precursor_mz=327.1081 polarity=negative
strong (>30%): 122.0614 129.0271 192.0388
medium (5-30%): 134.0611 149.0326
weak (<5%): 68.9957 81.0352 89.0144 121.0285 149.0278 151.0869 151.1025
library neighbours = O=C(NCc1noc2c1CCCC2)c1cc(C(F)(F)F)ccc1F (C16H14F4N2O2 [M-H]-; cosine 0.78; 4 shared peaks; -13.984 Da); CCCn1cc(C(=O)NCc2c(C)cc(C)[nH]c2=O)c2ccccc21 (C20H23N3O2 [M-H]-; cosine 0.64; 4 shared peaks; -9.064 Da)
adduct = [M-H]-
candidate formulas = C10H25N4O2PS2 (-0.8 ppm), C14H15F3N4O2 (+2.0 ppm), C13H26Cl2N2OS (+3.3 ppm); 59 CHNOPSFCl formulas within 10 ppm
formula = C14H15F3N4O2
fragments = 192.0388 C6H5F3N3O-; 129.0271 C5H3F2N2-; 122.0614 C7H8NO-
rdbe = 8
groups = amide, pyridine, pyrazole, trifluoromethyl
smiles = Cc1cc(C)c(CNC(=O)Cn2ccc(C(F)(F)F)n2)c(=O)[nH]1
instrument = Bruker timsTOF Pro 2
collision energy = 40 eV
ccs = 176.0
